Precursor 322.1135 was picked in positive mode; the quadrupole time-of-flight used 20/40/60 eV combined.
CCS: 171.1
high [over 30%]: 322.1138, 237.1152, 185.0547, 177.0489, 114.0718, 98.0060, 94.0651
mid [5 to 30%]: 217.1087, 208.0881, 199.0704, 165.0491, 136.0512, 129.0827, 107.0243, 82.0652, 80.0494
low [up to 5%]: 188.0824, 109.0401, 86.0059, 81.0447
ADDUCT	[M+H]+
NEUTRAL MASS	321.1060
FORMULA	C14H16FN5OS
FRAGMENTS	237.1152 C11H14FN4O+, 185.0547 C8H10FN2S+, 114.0718 C6H9FN+, 98.0060 C4H4NS+, 94.0651 C6H8N+
GROUPS	amide; tertiary amine; pyrrolidine; thiazole
SMILES	O=C(NCC1CC(F)CN1Cc1nccs1)c1ccnnc1
